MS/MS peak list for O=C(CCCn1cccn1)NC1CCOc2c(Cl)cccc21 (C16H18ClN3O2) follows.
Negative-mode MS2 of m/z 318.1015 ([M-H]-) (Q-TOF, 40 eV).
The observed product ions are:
High: 154.0064 [C7H5ClNO-]
Mid: 126.9951 [C6H4ClO-], 67.0311 [C3H3N2-], 151.9908 [C7H3ClNO-]
Low: 182.0368, 290.0698 [C14H13ClN3O2-], 155.0140 [C10H3O2-]
